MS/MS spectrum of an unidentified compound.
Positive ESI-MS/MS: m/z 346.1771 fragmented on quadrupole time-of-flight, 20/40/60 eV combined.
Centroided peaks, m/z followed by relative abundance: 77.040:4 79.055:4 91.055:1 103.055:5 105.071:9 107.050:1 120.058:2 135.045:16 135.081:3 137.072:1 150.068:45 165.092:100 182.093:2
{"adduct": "[M+H]+", "formula": "C18H23N3O4", "smiles": "c12nn(CC(=O)NC(C)c3cc(OC)ccc3OC)cc1COCC2"}
